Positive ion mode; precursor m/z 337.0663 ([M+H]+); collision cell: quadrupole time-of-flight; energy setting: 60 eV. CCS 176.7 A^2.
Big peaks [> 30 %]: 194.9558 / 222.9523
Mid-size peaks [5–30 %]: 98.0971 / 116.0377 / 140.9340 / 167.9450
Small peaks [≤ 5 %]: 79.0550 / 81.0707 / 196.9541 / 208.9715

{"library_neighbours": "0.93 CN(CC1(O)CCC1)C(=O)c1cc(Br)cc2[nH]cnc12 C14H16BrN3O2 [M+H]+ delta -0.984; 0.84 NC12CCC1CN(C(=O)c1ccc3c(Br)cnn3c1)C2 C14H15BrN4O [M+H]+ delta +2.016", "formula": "C14H17BrN4O", "fragments": "222.9523 C8H4BrN2O+, 194.9558 C7H4BrN2+, 116.0377 C7H4N2+, 98.0971 C6H12N+, 81.0707 C6H9+, 79.0550 C6H7+", "smiles": "NCC1CCCCN1C(=O)c1cc(Br)cc2[nH]cnc12"}
